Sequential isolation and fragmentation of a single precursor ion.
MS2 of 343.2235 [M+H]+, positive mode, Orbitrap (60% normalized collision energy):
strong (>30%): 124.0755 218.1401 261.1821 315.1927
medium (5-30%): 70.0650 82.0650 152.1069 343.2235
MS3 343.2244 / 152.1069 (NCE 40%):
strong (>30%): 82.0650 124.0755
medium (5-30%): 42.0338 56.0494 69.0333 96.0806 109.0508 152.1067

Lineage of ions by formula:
C18H27N6O+, minus C9H13N5 gives C9H14NO+
1. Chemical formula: C18H26N6O
2. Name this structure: 1-CYCLOBUTANECARBONYL-4-{3-METHYL-5-PROPYL-[1,2,4]TRIAZOLO[4,3-A]PYRIMIDIN-7-YL}PIPERAZINE
3. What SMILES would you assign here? CCCc1cc(N2CCN(C(=O)C3CCC3)CC2)nc2nnc(C)n12
